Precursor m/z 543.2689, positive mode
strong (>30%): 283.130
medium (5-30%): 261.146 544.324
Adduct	[2M+Na]+
Neutral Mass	260.1386
Formula	C12H16N6O
Rdbe	8
Instrument	Bruker timsTOF Pro 2
Collision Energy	20 eV
